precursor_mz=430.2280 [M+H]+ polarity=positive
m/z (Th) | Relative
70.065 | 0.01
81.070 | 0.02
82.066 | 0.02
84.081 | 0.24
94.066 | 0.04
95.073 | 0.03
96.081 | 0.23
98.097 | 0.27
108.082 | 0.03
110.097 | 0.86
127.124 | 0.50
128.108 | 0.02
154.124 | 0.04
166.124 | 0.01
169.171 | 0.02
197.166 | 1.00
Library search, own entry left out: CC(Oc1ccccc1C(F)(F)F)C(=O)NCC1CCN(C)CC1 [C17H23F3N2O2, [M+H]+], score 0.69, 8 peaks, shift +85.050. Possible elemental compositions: C12H32N9O6P (-1.4 ppm), C22H31N5O2S (+2.0 ppm), C19H41ClNO3PS (-6.1 ppm), C23H34ClF2NO2 (-9.1 ppm); 91 CHNOPSFCl formulas within 10 ppm. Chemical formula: C22H31N5O2S. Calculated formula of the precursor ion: C22H32N5O2S+. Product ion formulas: 197.166 C11H21N2O+, 127.124 C7H15N2+, 110.097 C7H12N+, 98.097 C6H12N+, 84.081 C5H10N+. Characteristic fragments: 84.081 = tetrahydropyridinium (piperidine type). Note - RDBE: 10. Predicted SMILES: CCc1ccc(NC(=O)c2nnc(CN3CCCC(CNC(=O)C(C)C)C3)s2)cc1. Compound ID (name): N-(4-ethylphenyl)-5-({3-[(2-methylpropanamido)methyl]piperidin-1-yl}methyl)-1,3,4-thiadiazole-2-carboxamide. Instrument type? Bruker timsTOF Pro 2. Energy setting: 60 eV. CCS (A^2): 217.2.
